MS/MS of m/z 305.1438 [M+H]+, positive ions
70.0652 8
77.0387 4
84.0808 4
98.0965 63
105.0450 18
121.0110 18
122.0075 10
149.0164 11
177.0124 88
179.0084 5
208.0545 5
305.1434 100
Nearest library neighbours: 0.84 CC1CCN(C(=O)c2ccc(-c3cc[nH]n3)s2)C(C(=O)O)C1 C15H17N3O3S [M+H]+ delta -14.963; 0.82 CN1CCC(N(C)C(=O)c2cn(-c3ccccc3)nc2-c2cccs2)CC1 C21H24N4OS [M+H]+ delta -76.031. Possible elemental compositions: C9H19F3N4O4 (+2.2 ppm), C15H20N4OS (+2.4 ppm), C13H22FN2O3P (+4.3 ppm), C12H18F2N4O3 (+6.0 ppm), C15H17FN4O2 (+9.8 ppm); 32 CHNOPSFCl formulas within 10 ppm. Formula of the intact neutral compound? C15H20N4OS. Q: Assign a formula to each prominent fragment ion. 208.0545 C9H10N3OS+, 177.0124 C8H5N2OS+, 149.0164 C7H5N2S+, 122.0075 C6H4NS+, 98.0965 C6H12N+, 84.0808 C5H10N+, 70.0652 C4H8N+. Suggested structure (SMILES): CN(CC1CCCN1C)C(=O)c1ccc(-c2cc[nH]n2)s1. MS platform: Bruker timsTOF Pro 2. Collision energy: stepped 20/40/60 eV. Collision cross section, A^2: 173.2.
